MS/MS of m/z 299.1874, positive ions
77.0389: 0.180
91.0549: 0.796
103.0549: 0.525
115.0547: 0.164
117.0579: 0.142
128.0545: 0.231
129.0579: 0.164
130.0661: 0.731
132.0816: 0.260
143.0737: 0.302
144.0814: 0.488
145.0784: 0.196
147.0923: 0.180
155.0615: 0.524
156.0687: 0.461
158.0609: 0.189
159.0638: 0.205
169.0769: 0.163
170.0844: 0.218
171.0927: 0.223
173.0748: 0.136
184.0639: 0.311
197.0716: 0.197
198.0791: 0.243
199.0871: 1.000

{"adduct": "[M+H]+", "formula": "C17H22N4O", "fragments": "199.0871 C12H11N2O+; 155.0615 C10H7N2+; 91.0549 C7H7+", "groups": "amide, secondary amine, benzene ring, pyrrolidine, pyrazole", "smiles": "Cc1ccccc1-n1ncc(C(=O)N(C)C2CCNC2)c1C", "name": "N,5-dimethyl-1-(2-methylphenyl)-N-(pyrrolidin-3-yl)-1H-pyrazole-4-carboxamide", "instrument": "Bruker timsTOF Pro 2", "collision_energy": "60 eV", "ccs": "179.7"}
